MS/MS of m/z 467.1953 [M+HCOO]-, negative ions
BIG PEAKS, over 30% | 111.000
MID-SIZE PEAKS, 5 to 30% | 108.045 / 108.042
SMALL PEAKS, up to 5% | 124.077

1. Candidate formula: C22H31ClN2O4
2. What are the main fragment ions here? 124.077 C7H10NO-, 111.000 C6H4Cl-, 108.045 C6H6NO-
3. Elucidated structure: COc1ccc(Cl)cc1C(=O)N1CCC(C(=O)NC2C(C)C(OC)C2(C)C)CC1
4. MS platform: Bruker timsTOF Pro 2
5. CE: 60 eV
6. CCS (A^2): 219.2
